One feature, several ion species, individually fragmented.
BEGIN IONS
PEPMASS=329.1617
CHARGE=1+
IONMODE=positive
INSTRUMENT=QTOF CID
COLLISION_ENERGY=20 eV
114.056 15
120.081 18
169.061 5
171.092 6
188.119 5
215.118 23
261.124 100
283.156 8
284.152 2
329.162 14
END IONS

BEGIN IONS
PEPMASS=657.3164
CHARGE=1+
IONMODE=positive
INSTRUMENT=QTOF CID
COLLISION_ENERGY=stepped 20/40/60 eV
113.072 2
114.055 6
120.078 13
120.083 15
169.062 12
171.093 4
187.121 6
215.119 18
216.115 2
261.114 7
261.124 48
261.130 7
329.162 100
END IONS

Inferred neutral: 328.1544 from 329.1617 as [M+H]+, 328.1546 from 657.3164 as [2M+H]+
Q: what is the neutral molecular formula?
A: C17H20N4O3
Q: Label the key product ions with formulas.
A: from the [2M+H]+ precursor, 329.162 C17H21N4O3+; 261.124 C14H17N2O3+; 215.119 C13H15N2O+; 187.121 C12H15N2+; 169.062 C7H9N2O3+
Q: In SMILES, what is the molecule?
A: O=C(O)C1CCC(C(=O)NCc2ccc(Cn3cccn3)cc2)N1
